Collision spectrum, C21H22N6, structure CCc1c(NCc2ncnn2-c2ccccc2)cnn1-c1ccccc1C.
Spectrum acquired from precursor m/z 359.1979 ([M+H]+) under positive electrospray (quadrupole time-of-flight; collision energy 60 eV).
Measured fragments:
[80.0497 624] [91.0547 1000] [107.0609 257] [117.0577 279] [118.0654 495] [146.0718 530] [146.0968 392] [184.0876 329]
CCS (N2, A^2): 189.8
